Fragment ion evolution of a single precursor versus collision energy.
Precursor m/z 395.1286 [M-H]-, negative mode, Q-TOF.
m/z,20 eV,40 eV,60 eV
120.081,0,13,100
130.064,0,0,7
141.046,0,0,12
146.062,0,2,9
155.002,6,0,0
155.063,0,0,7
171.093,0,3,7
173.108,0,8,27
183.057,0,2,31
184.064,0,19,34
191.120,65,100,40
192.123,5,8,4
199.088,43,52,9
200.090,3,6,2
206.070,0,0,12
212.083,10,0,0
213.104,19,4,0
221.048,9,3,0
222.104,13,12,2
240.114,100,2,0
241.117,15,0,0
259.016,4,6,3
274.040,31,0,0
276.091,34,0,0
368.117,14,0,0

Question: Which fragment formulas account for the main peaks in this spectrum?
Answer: 274.040 C13H9ClN3O2-; 212.083 C12H10N3O-; 199.088 C12H11N2O-; 191.120 C11H15N2O-; 183.057 C11H7N2O-; 173.108 C11H13N2-; 141.046 C9H5N2-; 120.081 C8H10N-
Question: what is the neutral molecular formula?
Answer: C21H21ClN4O2
Question: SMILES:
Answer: Cc1cccc(C)c1NC(=O)CN(C)c1cnn(-c2ccccc2)c(=O)c1Cl
